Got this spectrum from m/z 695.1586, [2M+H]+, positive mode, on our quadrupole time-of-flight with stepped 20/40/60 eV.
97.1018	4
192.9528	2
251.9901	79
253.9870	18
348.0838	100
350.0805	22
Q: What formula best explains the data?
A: C15H19ClFNO3S
Q: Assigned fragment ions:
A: 97.1018 C7H13+
Q: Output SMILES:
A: O=C(CS(=O)(=O)c1ccc(F)c(Cl)c1)NC1CCCCCC1
